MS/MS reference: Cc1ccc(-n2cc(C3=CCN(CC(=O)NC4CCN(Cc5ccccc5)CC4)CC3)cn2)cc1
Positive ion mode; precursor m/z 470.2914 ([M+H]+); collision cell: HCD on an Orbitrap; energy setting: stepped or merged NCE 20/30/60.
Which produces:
82.065 45; 91.054 756; 94.065 40; 118.065 80; 172.112 196; 174.128 226; 191.155 32; 211.123 493; 223.123 106; 260.176 1000; 470.292 87
